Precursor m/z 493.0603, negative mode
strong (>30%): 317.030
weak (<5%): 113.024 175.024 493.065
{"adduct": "[M-H]-", "formula": "C21H18O14", "fragments": "317.030 C15H9O8-", "class": "Phenylpropanoids and polyketides / Flavonoids", "smiles": "c1(O)cc(O)c2c(=O)c(O)c(-c3ccc(O)c(O)c3)oc2c1OC1OC(C(=O)O)C(O)C(O)C1O", "name": "Hibifolin", "main_family": "Malvaceae", "instrument": "Orbitrap ID-X", "collision_energy": "NCE 30%"}
